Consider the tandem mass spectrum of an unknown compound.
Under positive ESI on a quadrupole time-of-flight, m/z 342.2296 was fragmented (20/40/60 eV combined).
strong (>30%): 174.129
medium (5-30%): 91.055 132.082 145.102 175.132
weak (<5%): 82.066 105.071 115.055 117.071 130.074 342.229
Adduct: [M+H]+
Formula: C19H27N5O
Groups: tertiary amine, benzene ring, pyrrolidine
Name: 5-[(3-methyl-3-phenylpyrrolidin-1-yl)methyl]-1-[(oxan-4-yl)methyl]-1H-1,2,3,4-tetrazole
Smiles: CC1(c2ccccc2)CCN(Cc2nnnn2CC2CCOCC2)C1
